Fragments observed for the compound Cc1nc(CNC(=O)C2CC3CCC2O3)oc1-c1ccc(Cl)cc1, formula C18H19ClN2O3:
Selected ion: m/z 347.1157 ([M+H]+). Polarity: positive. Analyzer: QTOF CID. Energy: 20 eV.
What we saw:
97.065 <6%>, 125.060 <10%>, 137.016 <7%>, 206.037 <95%>, 223.064 <33%>, 347.116 <100%>
Collision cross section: 188.4
